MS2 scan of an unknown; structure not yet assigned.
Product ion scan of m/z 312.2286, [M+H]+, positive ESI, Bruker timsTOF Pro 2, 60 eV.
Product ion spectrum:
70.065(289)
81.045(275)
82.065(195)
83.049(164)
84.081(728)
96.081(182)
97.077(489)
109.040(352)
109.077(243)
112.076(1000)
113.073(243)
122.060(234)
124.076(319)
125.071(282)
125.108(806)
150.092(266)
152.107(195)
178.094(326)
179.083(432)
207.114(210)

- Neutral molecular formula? C16H29N3O3
- Deduced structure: CCC1CN(C(=O)C2(C(=O)NC)CCC2)CCN1CCOC
